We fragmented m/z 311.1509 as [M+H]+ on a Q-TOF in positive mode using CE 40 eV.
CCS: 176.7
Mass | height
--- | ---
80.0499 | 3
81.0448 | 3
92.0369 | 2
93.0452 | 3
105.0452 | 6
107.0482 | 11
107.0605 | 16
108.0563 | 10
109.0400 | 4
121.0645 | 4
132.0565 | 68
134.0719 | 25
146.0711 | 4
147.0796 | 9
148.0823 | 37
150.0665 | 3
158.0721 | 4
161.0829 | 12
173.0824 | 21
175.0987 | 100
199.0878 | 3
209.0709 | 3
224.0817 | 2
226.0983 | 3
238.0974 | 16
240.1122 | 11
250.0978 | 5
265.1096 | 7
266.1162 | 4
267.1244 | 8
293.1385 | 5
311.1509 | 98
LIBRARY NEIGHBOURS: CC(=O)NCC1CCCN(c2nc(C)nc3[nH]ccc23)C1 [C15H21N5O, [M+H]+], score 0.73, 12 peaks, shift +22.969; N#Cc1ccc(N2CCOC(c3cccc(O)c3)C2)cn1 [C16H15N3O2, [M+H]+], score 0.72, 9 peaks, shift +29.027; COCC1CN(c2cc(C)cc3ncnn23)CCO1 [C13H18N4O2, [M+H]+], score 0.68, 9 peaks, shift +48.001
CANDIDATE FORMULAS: C10H18N10S (-0.1 ppm), C14H19FN4O3 (-1.6 ppm), C17H18N4O2 (+2.1 ppm), C13H23FO7 (+2.7 ppm), C16H22O6 (+6.4 ppm); 33 CHNOPSFCl formulas within 10 ppm
FORMULA: C17H18N4O2
SMILES: N1(c2nc(C)nc3[nH]ccc23)CCOC(c2cccc(O)c2)C1
NAME: 3-(4-{2-methyl-7H-pyrrolo[2,3-d]pyrimidin-4-yl}morpholin-2-yl)phenol
